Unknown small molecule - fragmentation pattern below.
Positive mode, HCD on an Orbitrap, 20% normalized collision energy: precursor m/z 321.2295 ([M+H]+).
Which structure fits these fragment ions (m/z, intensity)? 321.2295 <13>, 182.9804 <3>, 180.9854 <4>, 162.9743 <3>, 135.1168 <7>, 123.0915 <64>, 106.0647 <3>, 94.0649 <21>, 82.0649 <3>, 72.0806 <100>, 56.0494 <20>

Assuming [M+H]+, what neutral mass results? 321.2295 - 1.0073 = 320.2222 Da.
Within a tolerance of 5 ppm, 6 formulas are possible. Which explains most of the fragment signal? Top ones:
C14H29FN4O3 -0.5 ppm, 54%
C10H28N10S +1.0 ppm, 94%
C15H33N2O3P -2.0 ppm, 54%
C17H28N4O2 +3.1 ppm, 96%
Candidates C17H28N4O2 and C10H28N10S share identical fragment coverage; final call C17H28N4O2 (+3.1 ppm, RDBE 6).
Proposed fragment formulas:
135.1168 C10H15+, loss of C7H14N4O2
106.0647 C7H8N+, loss of C10H21N3O2
94.0649 C6H8N+, loss of C11H21N3O2
82.0649 C5H8N+, loss of C12H21N3O2
72.0806 C4H10N+, loss of C13H19N3O2
56.0494 C3H6N+, loss of C14H23N3O2
This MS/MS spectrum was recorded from CC(O)c1cn(C2CN(C(=O)CCCC3CCCCC3)C2)nn1, which has the formula C17H28N4O2.
